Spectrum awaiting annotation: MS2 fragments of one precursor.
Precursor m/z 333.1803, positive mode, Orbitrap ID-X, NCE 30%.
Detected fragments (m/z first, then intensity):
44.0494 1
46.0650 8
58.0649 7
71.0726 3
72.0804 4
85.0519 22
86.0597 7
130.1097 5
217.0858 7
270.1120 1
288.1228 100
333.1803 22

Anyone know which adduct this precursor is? [M+H]+
What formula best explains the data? C18H24N2O4
Which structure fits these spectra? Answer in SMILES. Cc1c(C)c2ccc(OCC(=O)NCCN(C)C)c(C)c2oc1=O
